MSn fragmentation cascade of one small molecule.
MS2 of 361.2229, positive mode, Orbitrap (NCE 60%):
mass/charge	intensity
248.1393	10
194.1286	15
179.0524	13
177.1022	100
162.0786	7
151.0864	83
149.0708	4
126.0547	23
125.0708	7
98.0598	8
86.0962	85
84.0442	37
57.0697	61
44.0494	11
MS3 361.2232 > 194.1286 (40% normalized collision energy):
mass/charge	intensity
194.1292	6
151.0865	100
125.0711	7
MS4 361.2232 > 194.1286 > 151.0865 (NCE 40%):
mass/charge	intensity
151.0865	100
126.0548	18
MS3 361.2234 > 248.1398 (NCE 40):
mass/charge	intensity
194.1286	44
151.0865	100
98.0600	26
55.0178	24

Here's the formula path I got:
C19H29N4O3+ -(C9H13NO2)-> C10H16N3O+ -(C2H5N)-> C8H11N2O+
C19H29N4O3+ -(C6H11NO)-> C13H18N3O2+
Question: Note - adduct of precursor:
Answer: [M+H]+
Question: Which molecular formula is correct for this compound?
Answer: C19H28N4O3
Question: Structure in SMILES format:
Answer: COc1ccnc(N2CCN(C(=O)C3CC(=O)N(CC(C)C)C3)CC2)c1
